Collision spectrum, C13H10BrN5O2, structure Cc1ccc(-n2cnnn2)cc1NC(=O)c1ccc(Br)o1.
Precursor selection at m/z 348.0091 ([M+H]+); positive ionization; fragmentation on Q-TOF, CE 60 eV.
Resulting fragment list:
mz_array: [116.9341, 119.0605, 131.0618, 140.0501, 144.9298, 146.0725, 172.9239, 194.0719]
intensity_array: [80, 13, 26, 19, 13, 19, 100, 15]
ann: ["C3H2Br+", null, null, null, "C4H2BrO+", null, "C5H2BrO2+", null]
Collision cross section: 178.0
